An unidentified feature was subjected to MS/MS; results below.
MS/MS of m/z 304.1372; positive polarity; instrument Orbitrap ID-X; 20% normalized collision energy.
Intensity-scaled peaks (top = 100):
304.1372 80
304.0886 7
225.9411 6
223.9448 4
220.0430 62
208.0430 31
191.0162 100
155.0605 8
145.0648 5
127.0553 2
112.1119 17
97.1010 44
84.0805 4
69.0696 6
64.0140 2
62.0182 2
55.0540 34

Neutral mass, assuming [M+H]+: 304.1372 - 1.0073 = 303.1299 Da.
Elemental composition C17H21NO2S (+2.1 ppm, RDBE 8), picked from 15 formulas within 5 ppm.
Fragment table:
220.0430 C11H10NO2S+, loss of C6H12
208.0430 C10H10NO2S+, loss of C7H12
191.0162 C10H7O2S+, loss of C7H15N
112.1119 C7H14N+, loss of C10H8O2S
97.1010 C7H13+, loss of C10H9NO2S
84.0805 C5H10N+, loss of C12H12O2S; tetrahydropyridinium (piperidine type)
69.0696 C5H9+, loss of C12H13NO2S
55.0540 C4H7+, loss of C13H15NO2S
Solution: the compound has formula C17H21NO2S and SMILES CCC1CCCCN1S(=O)(=O)c1ccc2ccccc2c1.
